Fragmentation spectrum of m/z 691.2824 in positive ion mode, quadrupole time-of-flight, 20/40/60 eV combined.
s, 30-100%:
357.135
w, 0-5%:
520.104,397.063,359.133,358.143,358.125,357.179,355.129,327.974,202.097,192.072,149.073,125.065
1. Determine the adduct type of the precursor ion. [2M+Na]+
2. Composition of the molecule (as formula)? C16H22N4O2S
3. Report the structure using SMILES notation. CN(C)S(=O)(=O)c1ccc2c(c1)N(Cc1nccn1C)CCC2
